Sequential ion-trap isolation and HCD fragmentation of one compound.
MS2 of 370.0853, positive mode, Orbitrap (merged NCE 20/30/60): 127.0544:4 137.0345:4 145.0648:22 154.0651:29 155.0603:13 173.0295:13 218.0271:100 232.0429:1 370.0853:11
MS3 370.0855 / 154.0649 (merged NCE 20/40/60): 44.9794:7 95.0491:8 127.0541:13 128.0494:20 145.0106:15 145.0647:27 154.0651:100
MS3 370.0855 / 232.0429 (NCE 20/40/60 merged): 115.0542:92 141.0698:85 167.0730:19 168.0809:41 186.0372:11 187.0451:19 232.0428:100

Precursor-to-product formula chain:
C18H16N3O4S+, minus C7H8N2O4S gives C11H8N+
Which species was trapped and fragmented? [M+H]+. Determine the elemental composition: C18H15N3O4S. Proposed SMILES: c12cccc3cccc(c13)S(=O)(=O)N2CC(=O)Nc1cccnc1OC.
